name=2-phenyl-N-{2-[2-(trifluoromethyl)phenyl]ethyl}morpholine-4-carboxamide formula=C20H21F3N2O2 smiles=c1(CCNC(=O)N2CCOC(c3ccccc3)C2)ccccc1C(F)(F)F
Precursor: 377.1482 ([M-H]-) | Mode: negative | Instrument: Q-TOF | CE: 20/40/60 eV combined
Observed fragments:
91.054 | 8 = C7H7-; 119.051 | 10 = C8H7O-; 159.043 | 100 = C8H6F3-; 162.091 | 12 = C10H12NO-
